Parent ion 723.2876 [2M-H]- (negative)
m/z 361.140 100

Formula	C18H22N2O6
Precursor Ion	C36H43N4O12-
Instrument	Bruker timsTOF Pro 2
Collision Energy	20 eV
Ccs	257.1
